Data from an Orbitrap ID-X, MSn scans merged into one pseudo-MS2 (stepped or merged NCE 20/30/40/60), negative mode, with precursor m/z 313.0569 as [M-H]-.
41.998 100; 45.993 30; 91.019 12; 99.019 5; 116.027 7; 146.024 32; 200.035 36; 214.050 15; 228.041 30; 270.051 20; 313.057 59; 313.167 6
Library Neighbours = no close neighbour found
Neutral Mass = 314.0651
Candidate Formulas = C14H10N4O5 (-3.0 ppm), C13H18Cl2F2O2 (-3.2 ppm), C20H8F2N2 (-4.4 ppm); 33 CHNOPSFCl formulas within 5 ppm
Formula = C14H10N4O5
Precursor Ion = C14H9N4O5-
Class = Azolidines / Imidazolidines
Groups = imide, nitro, urea, benzene ring, furan
Smiles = O=C1CN(N=Cc2ccc(-c3ccc([N+](=O)[O-])cc3)o2)C(=O)N1
Name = dantrolene
